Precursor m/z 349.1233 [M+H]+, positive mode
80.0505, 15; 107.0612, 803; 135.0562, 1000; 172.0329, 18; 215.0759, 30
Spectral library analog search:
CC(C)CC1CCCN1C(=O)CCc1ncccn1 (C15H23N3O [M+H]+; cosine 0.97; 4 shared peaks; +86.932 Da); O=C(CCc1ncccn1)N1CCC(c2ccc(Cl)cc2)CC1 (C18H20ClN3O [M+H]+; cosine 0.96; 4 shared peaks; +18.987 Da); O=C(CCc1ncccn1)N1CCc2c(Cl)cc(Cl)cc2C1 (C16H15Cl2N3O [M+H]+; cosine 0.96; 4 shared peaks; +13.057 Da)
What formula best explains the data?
C17H18ClFN4O
Translate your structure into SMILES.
O=C(CCc1ncccn1)N1CCN(c2ccc(F)cc2Cl)CC1
What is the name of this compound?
1-[4-(2-chloro-4-fluorophenyl)piperazin-1-yl]-3-(pyrimidin-2-yl)propan-1-one
MS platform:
Bruker timsTOF Pro 2
Which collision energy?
40 eV
Collision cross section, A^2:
183.2
